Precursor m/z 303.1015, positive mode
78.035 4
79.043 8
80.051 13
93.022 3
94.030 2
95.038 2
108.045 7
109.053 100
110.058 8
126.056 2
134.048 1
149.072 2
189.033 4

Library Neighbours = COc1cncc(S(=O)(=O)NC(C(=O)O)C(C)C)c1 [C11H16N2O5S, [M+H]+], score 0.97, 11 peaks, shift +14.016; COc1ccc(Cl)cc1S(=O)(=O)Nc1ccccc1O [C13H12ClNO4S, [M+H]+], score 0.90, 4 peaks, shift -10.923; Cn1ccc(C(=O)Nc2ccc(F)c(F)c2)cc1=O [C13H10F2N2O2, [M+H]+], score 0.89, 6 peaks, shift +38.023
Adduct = [M+H]+
Neutral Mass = 302.0936
Formula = C12H18N2O5S
Fragments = 189.033 C6H9N2O3S+; 109.053 C6H7NO+; 108.045 C6H6NO+; 80.051 C5H6N+; 79.043 C5H5N+
Smiles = COc1cncc(S(=O)(=O)NC(CC(C)C)C(=O)O)c1
Instrument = Bruker timsTOF Pro 2
Collision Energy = 60 eV
Ccs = 170.8
